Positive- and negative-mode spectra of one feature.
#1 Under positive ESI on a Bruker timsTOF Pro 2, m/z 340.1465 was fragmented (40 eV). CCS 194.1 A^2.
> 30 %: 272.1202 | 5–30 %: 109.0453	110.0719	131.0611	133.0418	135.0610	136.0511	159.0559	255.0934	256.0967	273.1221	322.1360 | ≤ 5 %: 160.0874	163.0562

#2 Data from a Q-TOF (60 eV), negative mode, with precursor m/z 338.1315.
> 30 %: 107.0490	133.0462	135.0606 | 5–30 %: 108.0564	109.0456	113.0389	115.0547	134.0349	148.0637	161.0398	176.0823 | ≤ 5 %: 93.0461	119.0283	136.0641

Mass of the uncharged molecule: 339.1392 from 340.1465 as [M+H]+, 339.1388 from 338.1315 as [M-H]-.
FORMULA: C19H18FN3O2
FRAGMENTS: from the [M-H]- precursor, 176.0823 C9H10N3O-, 135.0606 C9H8F-, 133.0462 C9H6F-, 115.0547 C9H7-, 108.0564 C5H6N3-
SMILES: c1(NC(=O)C2CC2c2cccc(F)c2)ccc(NC(=O)C2CC2)nc1
